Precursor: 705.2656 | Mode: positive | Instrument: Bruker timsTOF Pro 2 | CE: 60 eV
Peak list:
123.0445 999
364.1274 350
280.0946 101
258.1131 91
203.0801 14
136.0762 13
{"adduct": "[2M+Na]+", "formula": "C18H19N3O4", "smiles": "c1(C(=O)NC(c2noc(C)n2)c2ccccc2OC)cc(C)oc1C"}
